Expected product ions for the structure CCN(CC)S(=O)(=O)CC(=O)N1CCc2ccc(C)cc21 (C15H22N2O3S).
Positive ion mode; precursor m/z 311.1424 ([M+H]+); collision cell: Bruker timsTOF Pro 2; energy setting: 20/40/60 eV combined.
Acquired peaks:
mz,intensity,formula
74.0968,9,C4H12N+
91.0548,5,C7H7+
105.0707,5,C8H9+
117.0622,8,
119.0863,7,C9H11+
129.0702,2,
130.0661,20,C9H8N+
131.0737,33,C9H9N+
134.0972,4,C9H12N+
144.0817,3,C10H10N+
146.0974,100,C10H12N+
159.0691,5,C10H9NO+
174.0923,60,C11H12NO+
238.0540,33,C11H12NO3S+
311.1437,5,C15H23N2O3S+
CCS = 172.5
